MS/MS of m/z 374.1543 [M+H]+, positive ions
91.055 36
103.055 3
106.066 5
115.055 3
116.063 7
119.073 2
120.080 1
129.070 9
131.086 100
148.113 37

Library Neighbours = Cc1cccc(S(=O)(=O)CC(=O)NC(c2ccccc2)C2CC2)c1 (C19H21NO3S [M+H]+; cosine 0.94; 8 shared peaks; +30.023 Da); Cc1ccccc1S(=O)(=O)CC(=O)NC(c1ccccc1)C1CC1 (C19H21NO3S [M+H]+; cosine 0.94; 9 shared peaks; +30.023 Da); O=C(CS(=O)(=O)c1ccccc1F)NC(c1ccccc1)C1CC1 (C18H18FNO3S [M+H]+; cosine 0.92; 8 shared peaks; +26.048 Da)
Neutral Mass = 373.1460
Formula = C19H23N3O3S
Precursor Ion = C19H24N3O3S+
Smiles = NS(=O)(=O)c1ccc(CCNC(=O)NC(c2ccccc2)C2CC2)cc1
Instrument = Bruker timsTOF Pro 2
Collision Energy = 40 eV
